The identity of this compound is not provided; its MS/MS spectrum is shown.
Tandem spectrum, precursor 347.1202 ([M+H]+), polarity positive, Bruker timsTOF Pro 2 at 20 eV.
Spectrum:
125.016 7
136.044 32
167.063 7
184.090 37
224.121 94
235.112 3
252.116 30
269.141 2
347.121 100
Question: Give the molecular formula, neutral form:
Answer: C15H23ClN2O3S
Question: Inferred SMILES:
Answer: CC(C)(NS(C)(=O)=O)C(=O)NCC(C)(C)c1ccccc1Cl
Question: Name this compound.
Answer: N-[2-(2-chlorophenyl)-2-methylpropyl]-2-methanesulfonamido-2-methylpropanamide
